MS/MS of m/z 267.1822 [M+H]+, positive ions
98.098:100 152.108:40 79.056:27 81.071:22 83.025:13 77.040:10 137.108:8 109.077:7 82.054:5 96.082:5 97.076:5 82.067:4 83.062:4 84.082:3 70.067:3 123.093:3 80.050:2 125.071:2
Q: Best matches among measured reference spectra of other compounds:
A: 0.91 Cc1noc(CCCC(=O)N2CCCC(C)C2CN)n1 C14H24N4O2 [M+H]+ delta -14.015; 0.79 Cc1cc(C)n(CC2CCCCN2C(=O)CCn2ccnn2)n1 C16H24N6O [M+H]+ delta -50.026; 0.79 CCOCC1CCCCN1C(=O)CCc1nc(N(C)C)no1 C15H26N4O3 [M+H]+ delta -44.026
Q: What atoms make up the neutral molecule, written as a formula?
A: C13H22N4O2
Q: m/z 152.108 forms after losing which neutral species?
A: C4H9N3O
Q: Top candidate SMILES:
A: Cc1noc(CCCC(=O)N2CCCCC2CN)n1
Q: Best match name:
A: 1-[2-(aminomethyl)piperidin-1-yl]-4-(3-methyl-1,2,4-oxadiazol-5-yl)butan-1-one
Q: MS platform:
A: Bruker timsTOF Pro 2
Q: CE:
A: 60 eV
Q: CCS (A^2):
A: 157.9
